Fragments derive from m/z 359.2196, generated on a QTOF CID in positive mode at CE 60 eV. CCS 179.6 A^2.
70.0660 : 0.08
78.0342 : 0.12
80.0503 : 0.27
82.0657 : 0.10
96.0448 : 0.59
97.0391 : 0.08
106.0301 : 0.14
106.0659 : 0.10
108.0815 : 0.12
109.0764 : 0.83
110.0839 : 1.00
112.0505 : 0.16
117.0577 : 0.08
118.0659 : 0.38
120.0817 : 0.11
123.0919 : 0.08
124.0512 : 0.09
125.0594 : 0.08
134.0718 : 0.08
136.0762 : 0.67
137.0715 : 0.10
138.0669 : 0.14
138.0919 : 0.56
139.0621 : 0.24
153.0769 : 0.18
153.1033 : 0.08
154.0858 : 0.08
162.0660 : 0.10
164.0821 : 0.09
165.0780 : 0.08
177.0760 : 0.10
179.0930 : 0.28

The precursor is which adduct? [M+H]+
If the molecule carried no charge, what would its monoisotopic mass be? 358.2117
MolecularFormula: C18H26N6O2
Which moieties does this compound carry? amide, tertiary amine, pyrrolidine, pyrimidine
2D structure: CN(Cc1cc(=O)[nH]c(N)n1)C1CCN(C(=O)CCCn2cccc2)C1
